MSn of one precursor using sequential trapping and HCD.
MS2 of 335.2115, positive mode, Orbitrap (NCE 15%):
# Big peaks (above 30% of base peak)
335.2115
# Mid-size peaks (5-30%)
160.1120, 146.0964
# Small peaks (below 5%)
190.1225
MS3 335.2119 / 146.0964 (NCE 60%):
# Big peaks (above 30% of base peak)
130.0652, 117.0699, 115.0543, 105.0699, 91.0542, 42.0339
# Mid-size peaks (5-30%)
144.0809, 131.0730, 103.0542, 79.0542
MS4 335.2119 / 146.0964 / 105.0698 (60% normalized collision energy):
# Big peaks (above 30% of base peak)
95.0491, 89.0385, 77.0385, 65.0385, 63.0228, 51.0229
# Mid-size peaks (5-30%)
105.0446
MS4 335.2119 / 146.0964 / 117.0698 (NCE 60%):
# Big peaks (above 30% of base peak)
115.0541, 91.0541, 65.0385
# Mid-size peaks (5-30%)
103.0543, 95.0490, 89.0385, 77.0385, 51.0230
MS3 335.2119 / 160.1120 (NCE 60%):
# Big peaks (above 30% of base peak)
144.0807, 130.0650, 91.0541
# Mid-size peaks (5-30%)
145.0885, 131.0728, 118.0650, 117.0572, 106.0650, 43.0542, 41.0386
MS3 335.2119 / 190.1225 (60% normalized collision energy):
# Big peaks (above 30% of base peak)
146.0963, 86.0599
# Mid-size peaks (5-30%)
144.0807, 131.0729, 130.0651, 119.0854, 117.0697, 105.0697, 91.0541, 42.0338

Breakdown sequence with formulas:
C22H27N2O+, minus C12H15NO gives C10H12N+, minus C2H3N gives C8H9+
C22H27N2O+, minus C12H15NO gives C10H12N+, minus CH3N gives C9H9+
C22H27N2O+, minus C11H13NO gives C11H14N+
C22H27N2O+, minus C10H11N gives C12H16NO+
adduct	[M+H]+
formula	C22H26N2O
smiles	Cc1c(C)n(CC(O)CN2CCc3ccccc3C2)c2ccccc12
